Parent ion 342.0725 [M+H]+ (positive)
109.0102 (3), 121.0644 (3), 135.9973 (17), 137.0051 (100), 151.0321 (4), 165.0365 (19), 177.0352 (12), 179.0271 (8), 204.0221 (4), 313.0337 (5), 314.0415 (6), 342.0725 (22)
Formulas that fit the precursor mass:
C17H15N3OS2 (-1.3 ppm), C10H12N7O5P (+4.3 ppm), C14H16FN3O2S2 (-4.6 ppm); 49 CHNOPSFCl formulas within 5 ppm
Top-ranked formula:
C17H15N3OS2
Which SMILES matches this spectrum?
CCSc1ccc(C(=O)Nc2nc(-c3cccnc3)cs2)cc1
Which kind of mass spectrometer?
Orbitrap ID-X
CE:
NCE 45
